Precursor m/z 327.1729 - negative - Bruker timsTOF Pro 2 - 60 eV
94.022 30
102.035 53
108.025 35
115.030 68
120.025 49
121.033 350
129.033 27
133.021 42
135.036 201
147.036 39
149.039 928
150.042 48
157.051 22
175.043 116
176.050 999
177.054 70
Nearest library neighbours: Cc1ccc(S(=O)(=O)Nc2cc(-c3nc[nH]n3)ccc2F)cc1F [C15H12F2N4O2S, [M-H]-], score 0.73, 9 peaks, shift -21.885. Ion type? [M-H]-. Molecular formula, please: C17H21FN6. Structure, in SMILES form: CCCn1nc(C)c(CNc2ccc(F)c(-c3nc[nH]n3)c2)c1C. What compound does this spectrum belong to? N-[(3,5-dimethyl-1-propyl-1H-pyrazol-4-yl)methyl]-4-fluoro-3-(1H-1,2,4-triazol-3-yl)aniline.
